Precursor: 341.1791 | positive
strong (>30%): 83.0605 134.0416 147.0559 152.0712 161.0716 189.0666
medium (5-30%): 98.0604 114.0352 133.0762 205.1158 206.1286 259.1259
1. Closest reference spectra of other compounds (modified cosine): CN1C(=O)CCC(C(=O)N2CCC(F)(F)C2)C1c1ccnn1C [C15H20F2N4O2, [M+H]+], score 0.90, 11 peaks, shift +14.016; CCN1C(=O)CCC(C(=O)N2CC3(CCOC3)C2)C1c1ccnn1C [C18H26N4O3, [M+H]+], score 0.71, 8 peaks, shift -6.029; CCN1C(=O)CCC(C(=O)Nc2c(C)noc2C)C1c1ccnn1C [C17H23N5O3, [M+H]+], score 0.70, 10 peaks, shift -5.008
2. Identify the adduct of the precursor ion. [M+H]+
3. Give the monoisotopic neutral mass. 340.1711
4. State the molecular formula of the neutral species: C16H22F2N4O2
5. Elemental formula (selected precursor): C16H23F2N4O2+
6. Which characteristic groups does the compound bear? amide, lactam, pyrrolidine, pyrazole
7. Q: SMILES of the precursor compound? C(=O)(C1CCC(=O)N(CC)C1c1ccnn1C)N1CCC(F)(F)C1
8. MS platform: Bruker timsTOF Pro 2
9. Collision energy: 40 eV
10. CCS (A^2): 179.1
